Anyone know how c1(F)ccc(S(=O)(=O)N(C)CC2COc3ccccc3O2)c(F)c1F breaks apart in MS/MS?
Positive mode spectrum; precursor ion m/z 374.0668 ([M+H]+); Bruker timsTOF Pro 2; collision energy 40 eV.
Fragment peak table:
91.054/7.5[C7H7+] 119.050/9.5 121.028/9.7[C7H5O2+] 131.011/11.5[C6H2F3+] 136.052/9.2[C8H8O2+] 147.005/19.6 147.044/4.1[C9H7O2+] 148.052/11.3[C9H8O2+] 149.061/6.8 159.017/6.8 194.973/100.0[C6H2F3O2S+] 238.015/15.0[C8H7F3NO2S+]
CCS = 164.0
